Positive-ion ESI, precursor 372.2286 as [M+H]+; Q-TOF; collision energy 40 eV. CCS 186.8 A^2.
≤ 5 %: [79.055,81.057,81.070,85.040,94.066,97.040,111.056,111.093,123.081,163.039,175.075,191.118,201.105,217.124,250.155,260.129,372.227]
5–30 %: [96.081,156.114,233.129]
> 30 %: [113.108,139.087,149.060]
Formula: C21H29N3O3
Smiles: O=C(NCC1(c2ccc3c(c2)OCCO3)CCCC1)N1CC2CCC1CN2
